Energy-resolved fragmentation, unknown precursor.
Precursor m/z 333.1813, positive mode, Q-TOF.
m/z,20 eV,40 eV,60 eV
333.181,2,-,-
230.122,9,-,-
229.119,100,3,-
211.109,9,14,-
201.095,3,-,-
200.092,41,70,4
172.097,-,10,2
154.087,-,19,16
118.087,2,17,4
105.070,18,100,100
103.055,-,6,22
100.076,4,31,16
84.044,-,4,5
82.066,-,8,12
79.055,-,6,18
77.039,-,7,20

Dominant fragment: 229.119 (C10H17N2O4+) at low energy, 105.070 (C8H9+) at high energy.
ADDUCT	[M+H]+
FORMULA	C18H24N2O4
SMILES	N1(C(C)c2ccccc2)CC(C(=O)N2CC(O)CC2CO)CC1=O
